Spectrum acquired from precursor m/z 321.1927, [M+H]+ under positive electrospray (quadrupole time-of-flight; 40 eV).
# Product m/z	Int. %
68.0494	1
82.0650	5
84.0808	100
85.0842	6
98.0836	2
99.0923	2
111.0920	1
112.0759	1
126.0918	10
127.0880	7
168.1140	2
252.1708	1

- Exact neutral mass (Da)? 320.1848
- Precursor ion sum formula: C16H25N4O3+
- Write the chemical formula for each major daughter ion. 127.0880 C6H11N2O+, 126.0918 C7H12NO+, 84.0808 C5H10N+, 82.0650 C5H8N+
- Peak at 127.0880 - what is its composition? C6H11N2O+
- Single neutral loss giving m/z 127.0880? C10H14N2O2
- What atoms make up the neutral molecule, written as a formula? C16H24N4O3
- Rings/DBs: 7
- Key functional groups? amide; tertiary amine; piperazine; pyrrolidine
- Structural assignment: CC(=O)N1CCC(C)(C(=O)N2CCN(Cc3ccon3)CC2)C1
- Record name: 1-(3-methyl-3-{4-[(1,2-oxazol-3-yl)methyl]piperazine-1-carbonyl}pyrrolidin-1-yl)ethan-1-one
